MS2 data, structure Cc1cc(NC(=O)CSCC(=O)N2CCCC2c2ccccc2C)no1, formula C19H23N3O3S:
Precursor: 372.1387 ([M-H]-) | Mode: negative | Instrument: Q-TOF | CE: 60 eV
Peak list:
131.0493:86[C9H7O-] 110.0581:84 97.0422:999[C4H5N2O-] 82.0196:150
